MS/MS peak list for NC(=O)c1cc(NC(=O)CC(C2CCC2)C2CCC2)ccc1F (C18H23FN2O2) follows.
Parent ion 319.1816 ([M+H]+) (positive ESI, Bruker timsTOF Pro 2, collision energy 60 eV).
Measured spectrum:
30-100%	81.0699 [C6H9+] 79.0542 [C6H7+] 105.0450 [C6H5N2+] 110.0400 [C6H5FN+] 121.0088 [C7H2FO+] 83.0292 67.0544 [C5H7+] 133.0400 [C7H5N2O+]
CCS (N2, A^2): 182.4
